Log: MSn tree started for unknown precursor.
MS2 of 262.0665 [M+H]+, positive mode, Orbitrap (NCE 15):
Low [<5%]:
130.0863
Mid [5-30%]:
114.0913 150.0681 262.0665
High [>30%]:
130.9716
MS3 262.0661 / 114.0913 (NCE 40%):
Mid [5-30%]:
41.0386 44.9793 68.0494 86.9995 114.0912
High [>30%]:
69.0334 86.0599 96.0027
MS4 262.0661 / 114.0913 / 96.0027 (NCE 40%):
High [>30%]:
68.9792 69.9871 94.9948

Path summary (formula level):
C11H17ClNO2S+, minus C5H5ClOS gives C6H12NO+
- Give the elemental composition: C11H16ClNO2S
- Structure, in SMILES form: CCN(CCCC(=O)O)Cc1ccc(Cl)s1
